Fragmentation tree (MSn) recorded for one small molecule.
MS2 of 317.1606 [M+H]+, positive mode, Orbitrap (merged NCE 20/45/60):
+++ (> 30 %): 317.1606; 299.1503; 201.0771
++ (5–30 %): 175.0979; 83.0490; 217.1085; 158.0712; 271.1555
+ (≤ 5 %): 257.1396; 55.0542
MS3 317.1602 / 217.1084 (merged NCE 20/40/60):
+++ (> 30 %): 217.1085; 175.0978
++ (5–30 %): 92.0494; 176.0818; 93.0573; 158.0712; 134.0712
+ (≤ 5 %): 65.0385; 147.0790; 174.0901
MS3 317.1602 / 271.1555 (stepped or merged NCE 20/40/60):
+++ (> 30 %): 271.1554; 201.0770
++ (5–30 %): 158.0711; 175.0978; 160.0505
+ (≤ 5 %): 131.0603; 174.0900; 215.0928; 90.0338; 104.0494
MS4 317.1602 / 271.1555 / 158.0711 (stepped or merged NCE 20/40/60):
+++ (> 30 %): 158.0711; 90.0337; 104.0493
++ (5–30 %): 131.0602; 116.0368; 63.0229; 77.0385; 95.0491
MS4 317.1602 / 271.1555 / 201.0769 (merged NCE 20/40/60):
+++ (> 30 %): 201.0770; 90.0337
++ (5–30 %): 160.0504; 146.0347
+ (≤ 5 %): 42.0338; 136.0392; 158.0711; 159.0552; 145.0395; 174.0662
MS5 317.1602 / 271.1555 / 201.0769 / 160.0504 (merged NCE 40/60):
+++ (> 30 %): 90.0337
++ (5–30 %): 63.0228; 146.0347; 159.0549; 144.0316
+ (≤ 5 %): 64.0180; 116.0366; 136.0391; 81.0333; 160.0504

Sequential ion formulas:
C16H21N4O3+, minus C5H8O2 gives C11H13N4O+
C16H21N4O3+, minus CH2O2 gives C15H19N4O+, minus C6H11NO gives C9H8N3+
C16H21N4O3+, minus CH2O2 gives C15H19N4O+, minus C5H10 gives C10H9N4O+, minus C2H3N gives C8H6N3O+
1. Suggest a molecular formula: C16H20N4O3
2. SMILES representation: Cn1cnnc1-c1cccc(NC(=O)CC(C)(C)CC(=O)O)c1
